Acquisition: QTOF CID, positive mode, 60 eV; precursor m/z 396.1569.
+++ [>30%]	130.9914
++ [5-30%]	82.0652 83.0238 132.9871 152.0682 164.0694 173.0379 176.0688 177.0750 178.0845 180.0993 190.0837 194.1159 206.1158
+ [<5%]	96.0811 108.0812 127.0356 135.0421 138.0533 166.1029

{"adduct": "[M+H]+", "formula": "C16H24F3N3O3S", "smiles": "S(=O)(=O)(c1cnn(C(C)C)c1)N1CCC(C(F)(F)F)C2(CCOCC2)C1", "name": "2-{[1-(propan-2-yl)-1H-pyrazol-4-yl]sulfonyl}-5-(trifluoromethyl)-9-oxa-2-azaspiro[5.5]undecane"}
